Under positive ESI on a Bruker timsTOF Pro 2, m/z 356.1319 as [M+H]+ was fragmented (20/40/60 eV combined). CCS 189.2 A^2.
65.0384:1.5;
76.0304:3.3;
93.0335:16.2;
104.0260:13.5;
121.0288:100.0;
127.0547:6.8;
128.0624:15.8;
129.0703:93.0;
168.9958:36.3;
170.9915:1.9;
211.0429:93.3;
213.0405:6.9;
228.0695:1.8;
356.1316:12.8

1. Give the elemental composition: C20H21NO3S
2. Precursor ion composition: C20H22NO3S+
3. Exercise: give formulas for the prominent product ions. 211.0429 C10H11O3S+; 168.9958 C7H5O3S+; 129.0703 C10H9+
4. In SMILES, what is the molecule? CC(C)S(=O)(=O)c1ccc(C(=O)NC2C3Cc4ccccc4C32)cc1
